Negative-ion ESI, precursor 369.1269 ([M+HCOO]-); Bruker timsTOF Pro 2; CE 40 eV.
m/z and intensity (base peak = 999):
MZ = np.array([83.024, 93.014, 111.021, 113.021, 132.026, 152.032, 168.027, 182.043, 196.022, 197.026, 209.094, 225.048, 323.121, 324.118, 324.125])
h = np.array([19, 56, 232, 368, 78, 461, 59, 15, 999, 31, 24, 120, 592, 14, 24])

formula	C16H18F2N2O3
smiles	O=C(NCC(=O)N1CC2(CCOCC2)C1)c1cc(F)cc(F)c1
name	3,5-difluoro-N-(2-{7-oxa-2-azaspiro[3.5]nonan-2-yl}-2-oxoethyl)benzamide
